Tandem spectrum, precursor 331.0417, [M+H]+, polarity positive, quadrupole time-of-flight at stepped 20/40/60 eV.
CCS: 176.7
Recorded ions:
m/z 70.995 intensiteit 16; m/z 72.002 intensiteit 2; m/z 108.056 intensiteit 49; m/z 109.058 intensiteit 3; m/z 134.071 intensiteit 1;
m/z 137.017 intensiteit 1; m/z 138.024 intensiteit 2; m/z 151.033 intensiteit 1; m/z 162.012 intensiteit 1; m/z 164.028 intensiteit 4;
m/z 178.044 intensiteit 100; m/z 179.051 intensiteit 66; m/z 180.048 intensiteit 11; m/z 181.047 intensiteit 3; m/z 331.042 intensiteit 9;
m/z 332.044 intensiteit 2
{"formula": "C15H11ClN4OS", "smiles": "c1c(C#N)ccc(OCc2csc(-c3cnn(C)c3)n2)c1Cl"}
